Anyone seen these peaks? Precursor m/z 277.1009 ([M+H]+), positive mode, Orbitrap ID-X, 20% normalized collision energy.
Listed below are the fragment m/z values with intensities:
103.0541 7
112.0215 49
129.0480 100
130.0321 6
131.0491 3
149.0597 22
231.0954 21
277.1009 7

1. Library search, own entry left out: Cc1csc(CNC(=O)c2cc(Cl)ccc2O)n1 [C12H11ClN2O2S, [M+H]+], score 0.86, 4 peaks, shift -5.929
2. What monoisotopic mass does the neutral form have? 276.0932
3. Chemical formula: C14H16N2O2S
4. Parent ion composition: C14H17N2O2S+
5. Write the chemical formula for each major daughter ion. 231.0954 C13H15N2S+, 149.0597 C9H9O2+, 129.0480 C5H9N2S+, 112.0215 C5H6NS+, 103.0541 C8H7+
6. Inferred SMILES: Cc1nc(CNC(C)(C(=O)O)c2ccccc2)cs1
